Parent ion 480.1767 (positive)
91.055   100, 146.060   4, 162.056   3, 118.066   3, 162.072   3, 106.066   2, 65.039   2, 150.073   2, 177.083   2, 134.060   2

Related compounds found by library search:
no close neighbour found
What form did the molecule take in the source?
[M+H]+
Formula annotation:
C26H26FN3O3S
Give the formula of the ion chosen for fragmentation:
C26H27FN3O3S+
Assign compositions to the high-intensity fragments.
146.060 C9H8NO+; 91.055 C7H7+
Are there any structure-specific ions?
91.055 = benzyl/tropylium
rdbe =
15
Functional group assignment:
lactam; tertiary amine; sulfonamide; benzene ring; pyrrolidine; aryl fluoride
Output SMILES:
O=C1CCc2cc(S(=O)(=O)NC3CN(Cc4ccccc4)CC3c3ccc(F)cc3)ccc2N1
Name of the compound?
rac-N-[(3R,4S)-1-benzyl-4-(4-fluorophenyl)pyrrolidin-3-yl]-2-oxo-1,2,3,4-tetrahydroquinoline-6-sulfonamide
Instrument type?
Bruker timsTOF Pro 2
Which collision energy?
60 eV
Collision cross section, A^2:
219.8
